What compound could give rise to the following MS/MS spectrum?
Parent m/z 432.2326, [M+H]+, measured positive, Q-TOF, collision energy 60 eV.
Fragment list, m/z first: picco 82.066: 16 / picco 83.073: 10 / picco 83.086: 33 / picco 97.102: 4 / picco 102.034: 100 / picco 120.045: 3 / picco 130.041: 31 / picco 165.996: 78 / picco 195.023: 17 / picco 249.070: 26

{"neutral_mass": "431.2243", "fragments": "165.996 C7H4NO2S+; 102.034 C7H4N+; 97.102 C7H13+; 83.086 C6H11+; 83.073 C5H9N+; 82.066 C5H8N+", "formula": "C23H33N3O3S", "rdbe": "9", "smiles": "c1cc(C#N)ccc1S(=O)(=O)N1CCC(C(=O)NC2CC(C)(C)CC(C)(C)C2)CC1"}
